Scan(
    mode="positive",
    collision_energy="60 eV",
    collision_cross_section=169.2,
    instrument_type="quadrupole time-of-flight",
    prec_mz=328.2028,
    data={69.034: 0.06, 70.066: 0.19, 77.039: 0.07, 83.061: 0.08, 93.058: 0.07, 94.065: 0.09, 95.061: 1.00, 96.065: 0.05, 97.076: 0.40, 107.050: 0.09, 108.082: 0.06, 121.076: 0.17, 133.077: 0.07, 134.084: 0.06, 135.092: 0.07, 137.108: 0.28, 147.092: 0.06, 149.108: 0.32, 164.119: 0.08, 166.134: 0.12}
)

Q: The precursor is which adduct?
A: [M+H]+
Q: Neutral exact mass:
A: 327.1947
Q: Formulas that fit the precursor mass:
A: C19H25N3O2 (+2.6 ppm), C13H27F2N3O4 (-4.4 ppm), C16H29ClF3N (+4.5 ppm), C16H29N3O2S (-7.7 ppm), C12H30FN5S2 (+8.7 ppm); 28 CHNOPSFCl formulas within 10 ppm
Q: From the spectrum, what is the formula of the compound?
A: C19H25N3O2
Q: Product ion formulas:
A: 166.134 C9H16N3+; 149.108 C9H13N2+; 137.108 C8H13N2+; 121.076 C7H9N2+; 107.050 C7H7O+; 97.076 C5H9N2+; 95.061 C5H7N2+; 70.066 C4H8N+
Q: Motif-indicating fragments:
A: 77.039 = phenyl
Q: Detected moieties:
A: amide; benzene ring; piperidine; pyrazole
Q: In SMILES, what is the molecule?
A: C1C(c2cc(C)[nH]n2)CCCN1C(=O)CCCOc1ccccc1
Q: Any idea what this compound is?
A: 1-[3-(5-methyl-1H-pyrazol-3-yl)piperidin-1-yl]-4-phenoxybutan-1-one
